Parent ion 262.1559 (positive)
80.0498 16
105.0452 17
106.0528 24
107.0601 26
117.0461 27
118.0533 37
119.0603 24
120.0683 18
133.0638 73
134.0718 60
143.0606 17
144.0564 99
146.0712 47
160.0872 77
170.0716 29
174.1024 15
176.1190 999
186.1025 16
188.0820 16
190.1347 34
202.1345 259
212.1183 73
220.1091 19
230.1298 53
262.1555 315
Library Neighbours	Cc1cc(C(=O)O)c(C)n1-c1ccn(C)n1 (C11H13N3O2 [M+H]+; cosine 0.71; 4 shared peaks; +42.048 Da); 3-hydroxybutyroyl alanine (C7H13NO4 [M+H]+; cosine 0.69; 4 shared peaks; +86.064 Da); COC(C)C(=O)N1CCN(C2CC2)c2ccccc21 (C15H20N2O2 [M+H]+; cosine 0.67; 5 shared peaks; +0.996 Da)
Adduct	[M+H]+
Formula	C14H19N3O2
Smiles	C(C)(OC)C(=O)Nc1cc(C#N)ccc1NCCC
Instrument	Bruker timsTOF Pro 2
Collision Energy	stepped 20/40/60 eV
Ccs	164.8
